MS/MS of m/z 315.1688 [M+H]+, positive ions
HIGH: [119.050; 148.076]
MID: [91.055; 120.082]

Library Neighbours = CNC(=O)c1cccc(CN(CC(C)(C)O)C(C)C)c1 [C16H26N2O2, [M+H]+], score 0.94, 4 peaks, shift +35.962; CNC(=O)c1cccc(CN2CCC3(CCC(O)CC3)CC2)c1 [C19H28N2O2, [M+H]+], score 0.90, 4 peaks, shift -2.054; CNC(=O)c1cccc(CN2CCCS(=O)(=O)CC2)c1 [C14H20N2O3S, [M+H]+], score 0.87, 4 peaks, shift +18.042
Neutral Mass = 314.1606
Candidate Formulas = C16H21F3N2O (+2.9 ppm), C14H18N8O (+3.7 ppm), C16H24F2N2S (-4.1 ppm); 32 CHNOPSFCl formulas within 10 ppm
Formula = C16H21F3N2O
Precursor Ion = C16H22F3N2O+
Groups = amide, secondary amine, benzene ring, trifluoromethyl
Smiles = c1cc(CNC2CCCC(C(F)(F)F)C2)cc(C(=O)NC)c1
Instrument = Bruker timsTOF Pro 2
Collision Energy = 40 eV
Ccs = 177.1
